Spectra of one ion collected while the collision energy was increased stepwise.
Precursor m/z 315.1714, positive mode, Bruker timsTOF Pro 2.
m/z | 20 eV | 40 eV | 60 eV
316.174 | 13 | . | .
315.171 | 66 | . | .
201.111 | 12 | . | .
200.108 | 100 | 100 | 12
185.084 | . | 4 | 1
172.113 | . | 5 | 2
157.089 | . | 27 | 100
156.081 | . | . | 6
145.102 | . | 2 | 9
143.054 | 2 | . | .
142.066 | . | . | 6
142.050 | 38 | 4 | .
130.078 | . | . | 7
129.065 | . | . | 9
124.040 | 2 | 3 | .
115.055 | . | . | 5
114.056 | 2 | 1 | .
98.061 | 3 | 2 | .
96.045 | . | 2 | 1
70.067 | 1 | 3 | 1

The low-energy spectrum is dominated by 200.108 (C13H14NO+), the high-energy spectrum by 157.089 (C11H11N+).
In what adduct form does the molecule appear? [M+H]+
Dominant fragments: 200.108 C13H14NO+, 157.089 C11H11N+, 142.050 C6H8NO3+
Formula: C18H22N2O3
Elucidated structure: CC(C)(C)c1ccc2cc(C(=O)N3CCC(C(=O)O)C3)[nH]c2c1
